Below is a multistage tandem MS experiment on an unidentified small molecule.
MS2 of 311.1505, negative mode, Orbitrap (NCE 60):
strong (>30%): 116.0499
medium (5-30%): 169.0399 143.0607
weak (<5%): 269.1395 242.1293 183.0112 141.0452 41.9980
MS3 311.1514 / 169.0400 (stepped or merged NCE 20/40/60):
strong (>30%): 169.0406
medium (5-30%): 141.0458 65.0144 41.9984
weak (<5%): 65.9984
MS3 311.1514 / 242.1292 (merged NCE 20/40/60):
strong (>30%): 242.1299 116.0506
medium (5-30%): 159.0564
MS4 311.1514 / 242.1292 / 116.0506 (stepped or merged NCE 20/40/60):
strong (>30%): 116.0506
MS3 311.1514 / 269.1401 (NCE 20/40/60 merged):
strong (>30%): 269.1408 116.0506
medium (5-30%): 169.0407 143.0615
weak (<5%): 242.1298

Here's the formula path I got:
C17H19N4O2-, minus C7H14N2O gives C10H5N2O-
C17H19N4O2-, minus C3H3NO gives C14H16N3O-, minus C6H10N2O gives C8H6N-
C17H19N4O2-, minus C2H2O gives C15H17N4O-
adduct: [M-H]-
formula: C17H20N4O2
smiles: CC(=O)N1CCC(NC(=O)c2ccccc2-c2cn[nH]c2)CC1
